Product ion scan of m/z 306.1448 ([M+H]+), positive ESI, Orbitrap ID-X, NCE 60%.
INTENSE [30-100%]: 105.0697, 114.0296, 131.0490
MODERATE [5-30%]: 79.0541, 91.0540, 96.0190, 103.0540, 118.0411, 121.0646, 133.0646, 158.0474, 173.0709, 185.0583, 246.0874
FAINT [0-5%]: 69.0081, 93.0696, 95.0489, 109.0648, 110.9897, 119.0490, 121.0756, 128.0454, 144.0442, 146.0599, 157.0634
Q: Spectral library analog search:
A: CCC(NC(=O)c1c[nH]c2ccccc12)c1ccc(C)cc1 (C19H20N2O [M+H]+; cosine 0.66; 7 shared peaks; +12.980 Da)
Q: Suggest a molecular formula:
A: C15H19N3O4
Q: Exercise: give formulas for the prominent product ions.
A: 131.0490 C9H7O+, 114.0296 C3H4N3O2+, 105.0697 C8H9+
Q: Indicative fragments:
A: 91.0540 = benzyl/tropylium
Q: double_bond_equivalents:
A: 8
Q: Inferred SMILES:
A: CC(C)OC(=O)c1ncn(CC(O)c2ccccc2OC)n1
